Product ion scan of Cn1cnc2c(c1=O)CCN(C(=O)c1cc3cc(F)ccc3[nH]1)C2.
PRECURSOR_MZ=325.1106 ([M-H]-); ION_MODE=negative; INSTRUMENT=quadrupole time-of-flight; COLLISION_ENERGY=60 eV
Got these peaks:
strong (>30%): 114.0344 [C8H4N-] 133.0342 [C8H4FN-] 134.0415 [C8H5FN-]
medium (5-30%): 113.0273 132.0325 [C7H4N2O-] 148.0508 [C7H6N3O-] 159.0380 [C9H4FN2-]
weak (<5%): 123.0555 [C6H7N2O-] 123.0594 147.0566 [C8H7N2O-] 238.0784 292.0744
Collision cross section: 180.9
